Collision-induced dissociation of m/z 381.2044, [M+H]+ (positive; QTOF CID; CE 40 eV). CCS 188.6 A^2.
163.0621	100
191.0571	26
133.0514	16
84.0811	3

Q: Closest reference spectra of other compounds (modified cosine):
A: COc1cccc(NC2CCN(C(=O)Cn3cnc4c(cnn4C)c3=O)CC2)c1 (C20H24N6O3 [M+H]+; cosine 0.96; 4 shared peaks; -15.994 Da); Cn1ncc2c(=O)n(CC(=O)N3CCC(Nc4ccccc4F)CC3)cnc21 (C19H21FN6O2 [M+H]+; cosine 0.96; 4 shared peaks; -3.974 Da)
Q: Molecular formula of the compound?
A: C20H24N6O2
Q: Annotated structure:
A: Cc1cccc(NC2CCN(C(=O)Cn3cnc4c(cnn4C)c3=O)CC2)c1
Q: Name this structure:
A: 1-methyl-5-(2-{4-[(3-methylphenyl)amino]piperidin-1-yl}-2-oxoethyl)-1H,4H,5H-pyrazolo[3,4-d]pyrimidin-4-one
